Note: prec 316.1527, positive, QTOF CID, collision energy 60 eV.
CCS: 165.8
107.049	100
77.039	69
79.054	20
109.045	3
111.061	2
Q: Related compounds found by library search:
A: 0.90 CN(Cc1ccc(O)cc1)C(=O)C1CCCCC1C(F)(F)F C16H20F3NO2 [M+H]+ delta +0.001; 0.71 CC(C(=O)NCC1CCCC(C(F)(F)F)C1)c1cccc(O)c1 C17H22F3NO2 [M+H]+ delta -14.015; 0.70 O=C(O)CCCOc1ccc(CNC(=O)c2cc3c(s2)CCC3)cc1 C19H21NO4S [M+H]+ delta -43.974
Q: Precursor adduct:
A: [M+H]+
Q: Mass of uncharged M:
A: 315.1446
Q: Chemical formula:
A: C16H20F3NO2
Q: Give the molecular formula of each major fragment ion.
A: 107.049 C7H7O+, 79.054 C6H7+, 77.039 C6H5+
Q: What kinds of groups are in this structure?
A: amide, phenol, benzene ring, trifluoromethyl
Q: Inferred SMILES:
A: CN(Cc1cccc(O)c1)C(=O)C1CCCCC1C(F)(F)F
